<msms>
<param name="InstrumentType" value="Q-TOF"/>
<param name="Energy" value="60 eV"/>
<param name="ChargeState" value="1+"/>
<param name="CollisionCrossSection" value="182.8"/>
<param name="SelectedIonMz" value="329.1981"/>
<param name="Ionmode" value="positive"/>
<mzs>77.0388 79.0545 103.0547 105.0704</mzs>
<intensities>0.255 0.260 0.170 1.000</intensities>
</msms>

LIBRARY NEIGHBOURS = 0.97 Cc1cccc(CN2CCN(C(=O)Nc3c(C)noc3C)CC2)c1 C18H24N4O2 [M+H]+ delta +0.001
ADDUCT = [M+H]+
NEUTRAL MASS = 328.1899
CANDIDATE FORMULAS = C12H30Cl2N6 (-0.2 ppm), C11H24N10S (+0.6 ppm), C18H24N4O2 (+2.7 ppm), C15H28ClF3N2 (+4.6 ppm); 29 CHNOPSFCl formulas within 10 ppm
FORMULA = C18H24N4O2
PRECURSOR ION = C18H25N4O2+
SMILES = C1CC1c1noc(CNC(=O)N(CCC)Cc2ccc(C)cc2)n1
